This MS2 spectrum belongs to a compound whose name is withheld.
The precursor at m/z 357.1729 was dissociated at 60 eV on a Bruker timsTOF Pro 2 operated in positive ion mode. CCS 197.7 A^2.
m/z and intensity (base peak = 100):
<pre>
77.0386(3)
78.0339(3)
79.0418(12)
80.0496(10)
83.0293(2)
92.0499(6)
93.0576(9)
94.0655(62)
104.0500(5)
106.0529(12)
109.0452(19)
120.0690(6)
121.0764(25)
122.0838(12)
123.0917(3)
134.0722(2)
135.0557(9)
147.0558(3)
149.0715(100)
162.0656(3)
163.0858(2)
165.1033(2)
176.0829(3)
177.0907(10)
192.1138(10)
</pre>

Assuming [M+H]+, subtracting the adduct gives 357.1729 - 1.0073 = 356.1656 Da for the neutral.
Searched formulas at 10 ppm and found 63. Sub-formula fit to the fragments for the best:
C12H21FN10S +0.2 ppm, 100%
C16H22F2N4O3 -1.0 ppm, 100%
C19H21FN4O2 +2.2 ppm, 100%
C14H22ClFN8 +4.6 ppm, 100%
Equally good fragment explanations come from C19H21FN4O2 and C12H21FN10S. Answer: C19H21FN4O2, with +2.2 ppm error and RDBE 11.
Fragment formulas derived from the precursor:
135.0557 C7H7N2O+, loss of C12H15FN2O
122.0838 C7H10N2+, loss of C12H12FN2O2
121.0764 C7H9N2+, loss of C12H13FN2O2
109.0452 C7H6F+, loss of C12H16N4O2; fluorobenzyl
106.0529 C6H6N2+, loss of C13H16FN2O2
92.0499 C6H6N+, loss of C13H16FN3O2
80.0496 C5H6N+, loss of C14H16FN3O2
Fragmentation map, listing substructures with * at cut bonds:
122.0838 *c1ccc(N(C)C)nc1
121.0764 *c1ccc(N(C)C)nc1
109.0452 *Cc1ccc(F)cc1
80.0496 *c1ccc(*)nc1
Conclusion: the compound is CN(C)c1ccc(C(=O)NC2CCN(Cc3ccc(F)cc3)C2=O)cn1, formula C19H21FN4O2.
